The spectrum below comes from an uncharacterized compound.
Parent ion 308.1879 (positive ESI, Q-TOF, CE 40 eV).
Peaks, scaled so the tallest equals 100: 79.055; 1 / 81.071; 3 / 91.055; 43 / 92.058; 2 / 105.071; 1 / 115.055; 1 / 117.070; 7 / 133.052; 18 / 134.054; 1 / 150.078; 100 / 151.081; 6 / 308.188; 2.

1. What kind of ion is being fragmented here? [M+H]+
2. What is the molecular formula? C18H21N5
3. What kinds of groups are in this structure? benzene ring, pyrazole, pyrimidine
4. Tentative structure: Cn1ncc2c(NC3CCC(c4ccccc4)CC3)ncnc21
5. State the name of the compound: 1-methyl-N-(4-phenylcyclohexyl)-1H-pyrazolo[3,4-d]pyrimidin-4-amine
